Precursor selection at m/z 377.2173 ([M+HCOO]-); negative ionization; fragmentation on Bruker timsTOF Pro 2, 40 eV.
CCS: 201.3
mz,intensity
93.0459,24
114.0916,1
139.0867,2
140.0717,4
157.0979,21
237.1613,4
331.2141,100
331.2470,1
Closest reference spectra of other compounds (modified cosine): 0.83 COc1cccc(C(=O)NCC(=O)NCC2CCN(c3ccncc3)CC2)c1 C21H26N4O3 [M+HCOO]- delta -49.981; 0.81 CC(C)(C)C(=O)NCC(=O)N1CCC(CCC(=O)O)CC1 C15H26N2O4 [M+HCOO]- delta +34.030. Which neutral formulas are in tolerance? C11H25FN10O (-1.8 ppm), C17H32O6 (-2.4 ppm), C13H28N6O4 (+5.7 ppm), C18H28N4O2 (-6.4 ppm), C15H29FN4O3 (-9.8 ppm); 15 CHNOPSFCl formulas within 10 ppm. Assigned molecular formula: C18H28N4O2. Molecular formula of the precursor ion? C19H29N4O4-. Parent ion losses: CH2O2 (formic acid from the adduct) to 331.2141. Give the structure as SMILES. CC(C)(C)C(=O)NCC(=O)NC1CCC(Nc2ccccn2)CC1. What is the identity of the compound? 2,2-dimethyl-N-({[(1r,4r)-4-[(pyridin-2-yl)amino]cyclohexyl]carbamoyl}methyl)propanamide.
